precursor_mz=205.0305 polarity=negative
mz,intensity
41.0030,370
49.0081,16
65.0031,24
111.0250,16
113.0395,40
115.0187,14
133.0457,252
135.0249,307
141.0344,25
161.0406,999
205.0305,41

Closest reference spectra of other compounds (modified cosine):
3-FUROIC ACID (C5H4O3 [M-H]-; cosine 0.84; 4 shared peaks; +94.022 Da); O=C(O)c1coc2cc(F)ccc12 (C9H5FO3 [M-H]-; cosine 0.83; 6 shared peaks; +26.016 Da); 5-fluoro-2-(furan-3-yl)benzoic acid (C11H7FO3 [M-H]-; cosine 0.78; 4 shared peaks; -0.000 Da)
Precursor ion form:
[M-H]-
Determine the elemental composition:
C11H7FO3
Predicted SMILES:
O=C(O)c1occc1-c1ccc(F)cc1
Instrument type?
Orbitrap ID-X, MSn scans merged into one pseudo-MS2
Collision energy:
NCE 15/20/40/60 merged
